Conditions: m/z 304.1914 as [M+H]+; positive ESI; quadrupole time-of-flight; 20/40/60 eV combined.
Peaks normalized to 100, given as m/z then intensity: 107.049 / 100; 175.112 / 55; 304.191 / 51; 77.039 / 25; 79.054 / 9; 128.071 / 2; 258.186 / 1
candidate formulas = C15H26FNO4 (-1.5 ppm), C18H25NO3 (+2.2 ppm), C11H22FN7O2 (+7.3 ppm); 12 CHNOPSFCl formulas within 10 ppm
formula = C18H25NO3
fragments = 175.112 C12H15O+; 107.049 C7H7O+; 79.054 C6H7+; 77.039 C6H5+
diagnostic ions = 77.039 = phenyl
groups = carboxylic acid; tertiary amine; benzene ring; piperidine
smiles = O=C(O)C1CCCCN1Cc1cccc(OC2CCCC2)c1
